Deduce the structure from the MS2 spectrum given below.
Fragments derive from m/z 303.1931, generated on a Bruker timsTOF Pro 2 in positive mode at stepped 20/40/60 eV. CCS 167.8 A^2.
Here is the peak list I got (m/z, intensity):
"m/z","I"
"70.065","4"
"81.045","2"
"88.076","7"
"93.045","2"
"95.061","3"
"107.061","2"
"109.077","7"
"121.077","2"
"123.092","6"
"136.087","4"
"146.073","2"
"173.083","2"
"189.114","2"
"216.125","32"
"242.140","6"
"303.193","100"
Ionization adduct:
[M+H]+
Which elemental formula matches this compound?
C15H22N6O
Translate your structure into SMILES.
Cc1cc(C)n(-c2cncc(N3CCN(CCO)CC3)n2)n1
